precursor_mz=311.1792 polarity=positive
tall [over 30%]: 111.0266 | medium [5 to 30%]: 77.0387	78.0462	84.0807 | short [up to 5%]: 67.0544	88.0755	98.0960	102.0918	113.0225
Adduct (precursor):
[M+H]+
If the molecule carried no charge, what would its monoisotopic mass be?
310.1715
Formula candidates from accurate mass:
C9H26N8S2 (-0.8 ppm), C16H26N2O2S (+1.4 ppm), C14H31O3PS (-4.0 ppm), C13H24F2N2O4 (+4.9 ppm), C12H26N2O7 (-6.7 ppm); 25 CHNOPSFCl formulas within 10 ppm
From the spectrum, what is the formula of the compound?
C16H26N2O2S
Main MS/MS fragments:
111.0266 C6H7S+; 84.0807 C5H10N+; 78.0462 C6H6+
Compound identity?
1-[(3R,5S)-4-(2-hydroxyethyl)-3,5-dimethylpiperazin-1-yl]-3-(5-methylthiophen-2-yl)propan-1-one
Annotated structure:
C(CO)N1C(C)CN(C(=O)CCc2ccc(C)s2)CC1C
MS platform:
Bruker timsTOF Pro 2
CE:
60 eV
CCS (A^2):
168.5
